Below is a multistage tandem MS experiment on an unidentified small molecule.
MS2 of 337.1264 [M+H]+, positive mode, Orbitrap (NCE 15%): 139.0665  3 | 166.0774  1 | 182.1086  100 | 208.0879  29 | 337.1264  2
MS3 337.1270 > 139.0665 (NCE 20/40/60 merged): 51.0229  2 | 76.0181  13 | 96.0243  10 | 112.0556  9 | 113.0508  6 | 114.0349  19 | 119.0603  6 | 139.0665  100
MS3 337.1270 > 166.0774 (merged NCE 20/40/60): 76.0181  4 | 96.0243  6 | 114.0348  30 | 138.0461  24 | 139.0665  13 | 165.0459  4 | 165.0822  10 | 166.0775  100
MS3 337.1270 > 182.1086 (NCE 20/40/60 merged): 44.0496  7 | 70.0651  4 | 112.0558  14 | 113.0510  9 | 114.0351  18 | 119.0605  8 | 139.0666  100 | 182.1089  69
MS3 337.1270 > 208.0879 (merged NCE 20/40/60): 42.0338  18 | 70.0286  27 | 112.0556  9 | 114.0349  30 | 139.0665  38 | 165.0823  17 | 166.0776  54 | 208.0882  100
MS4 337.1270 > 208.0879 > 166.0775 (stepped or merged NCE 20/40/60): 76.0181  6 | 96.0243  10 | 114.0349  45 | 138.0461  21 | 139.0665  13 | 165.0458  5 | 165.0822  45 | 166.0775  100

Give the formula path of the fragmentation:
C16H16F3N4O+ -(C9H8F2N2O)-> C7H8FN2+
C16H16F3N4O+ -(C8H7F2NO)-> C8H9FN3+
C16H16F3N4O+ -(C7H3F2NO)-> C9H13FN3+
C16H16F3N4O+ -(C6H5F2N)-> C10H11FN3O+ -(C2H2O)-> C8H9FN3+
Formula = C16H15F3N4O
Smiles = c1cnc(N2CCN(C(=O)Nc3cc(F)cc(F)c3)CC2)c(F)c1
